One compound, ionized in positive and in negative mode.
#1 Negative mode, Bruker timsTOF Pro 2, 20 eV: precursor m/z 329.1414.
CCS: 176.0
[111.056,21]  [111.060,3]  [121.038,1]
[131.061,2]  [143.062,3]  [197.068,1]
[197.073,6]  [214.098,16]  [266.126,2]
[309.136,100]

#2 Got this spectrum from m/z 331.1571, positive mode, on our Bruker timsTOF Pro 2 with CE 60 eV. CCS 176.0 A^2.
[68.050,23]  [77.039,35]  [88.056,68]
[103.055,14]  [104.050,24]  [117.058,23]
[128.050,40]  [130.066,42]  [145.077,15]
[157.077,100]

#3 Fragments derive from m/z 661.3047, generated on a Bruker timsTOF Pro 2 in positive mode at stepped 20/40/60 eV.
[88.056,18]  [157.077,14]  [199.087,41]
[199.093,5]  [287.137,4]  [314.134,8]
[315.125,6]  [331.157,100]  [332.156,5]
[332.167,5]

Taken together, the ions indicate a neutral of 330.1487 from 329.1414 as [M-H]-; 330.1498 from 331.1571 as [M+H]+; 330.1487 from 661.3047 as [2M+H]+.
{"formula": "C17H19FN4O2", "fragments": "from the [2M+H]+ precursor, 331.157 C17H20FN4O2+; 315.125 C16H16FN4O2+; 199.087 C12H11N2O+; 157.077 C7H10FN2O+; 88.056 C4H7FN+", "smiles": "NC(=O)C1CC(F)CN1C(=O)CCc1cnn(-c2ccccc2)c1"}
